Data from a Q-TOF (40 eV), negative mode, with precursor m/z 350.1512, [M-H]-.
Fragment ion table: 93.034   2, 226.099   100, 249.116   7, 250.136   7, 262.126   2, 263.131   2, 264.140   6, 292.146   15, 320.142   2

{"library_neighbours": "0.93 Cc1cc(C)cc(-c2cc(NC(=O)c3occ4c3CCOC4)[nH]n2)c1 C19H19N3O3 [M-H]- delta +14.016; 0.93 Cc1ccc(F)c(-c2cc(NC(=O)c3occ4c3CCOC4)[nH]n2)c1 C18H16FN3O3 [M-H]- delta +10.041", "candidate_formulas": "C20H21N3O3 (+0.5 ppm), C15H30ClN3S2 (+4.3 ppm), C17H25N3O3S (-9.1 ppm); 53 CHNOPSFCl formulas within 10 ppm", "formula": "C20H21N3O3", "smiles": "Cc1cc(C)c(-c2cc(NC(=O)c3occ4c3CCOC4)[nH]n2)cc1C", "name": "N-[3-(2,4,5-trimethylphenyl)-1H-pyrazol-5-yl]-4H,6H,7H-furo[3,4-c]pyran-1-carboxamide"}
